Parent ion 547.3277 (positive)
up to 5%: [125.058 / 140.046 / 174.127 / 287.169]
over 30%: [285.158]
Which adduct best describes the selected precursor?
[2M+Na]+
Which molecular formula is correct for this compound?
C15H22N2O2
Interpreted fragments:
285.158 C15H22N2NaO2+
In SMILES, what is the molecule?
Cc1ccc(NC(=O)CN(C)C(=O)C(C)(C)C)cc1
MS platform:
Bruker timsTOF Pro 2
Collision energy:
40 eV
CCS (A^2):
235.8
